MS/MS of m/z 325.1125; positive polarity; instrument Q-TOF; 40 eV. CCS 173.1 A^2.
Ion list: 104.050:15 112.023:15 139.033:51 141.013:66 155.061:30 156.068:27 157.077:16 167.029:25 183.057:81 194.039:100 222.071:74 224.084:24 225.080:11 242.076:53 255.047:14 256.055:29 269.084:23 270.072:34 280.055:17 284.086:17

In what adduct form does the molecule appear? [M+H]+. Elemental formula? C17H16N4OS. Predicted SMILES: CCN(C(=O)c1cnc(-c2ccccc2)nc1)c1nc(C)cs1.
